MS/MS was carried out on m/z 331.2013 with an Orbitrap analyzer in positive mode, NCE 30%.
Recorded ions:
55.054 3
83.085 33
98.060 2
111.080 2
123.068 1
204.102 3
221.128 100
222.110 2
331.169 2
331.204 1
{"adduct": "[M+H]+", "formula": "C19H26N2O3", "fragments": "221.128 C12H17N2O2+, 83.085 C6H11+, 55.054 C4H7+", "rdbe": "8", "groups": "amide; lactam; methoxy; benzene ring", "smiles": "COc1ccc(N2CC(CNC(=O)C3CCCCC3)CC2=O)cc1"}
